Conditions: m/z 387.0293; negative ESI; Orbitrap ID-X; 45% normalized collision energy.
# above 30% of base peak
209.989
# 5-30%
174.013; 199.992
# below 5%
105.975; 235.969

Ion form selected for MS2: [M-H]-. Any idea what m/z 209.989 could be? C8H5ClN3S-. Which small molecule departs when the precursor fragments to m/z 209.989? C7H6F3NO. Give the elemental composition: C15H12ClF3N4OS. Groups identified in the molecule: urea; piperidine; pyrrolidine; thiophene; pyrimidine; trifluoromethyl; aryl chloride. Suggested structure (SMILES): O=C(Nc1cnc(-c2ccc(Cl)s2)nc1)N1CC2CC2(C(F)(F)F)C1.
